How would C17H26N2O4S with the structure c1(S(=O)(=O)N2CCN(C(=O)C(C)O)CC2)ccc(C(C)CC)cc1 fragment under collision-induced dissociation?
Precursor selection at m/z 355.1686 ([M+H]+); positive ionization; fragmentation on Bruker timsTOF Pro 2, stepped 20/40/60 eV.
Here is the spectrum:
85.0763(441) C4H9N2+
86.0836(111) C4H10N2+
91.0547(122) C7H7+
133.1018(107) C10H13+
283.1476(999) C14H23N2O2S+
355.1691(405) C17H27N2O4S+
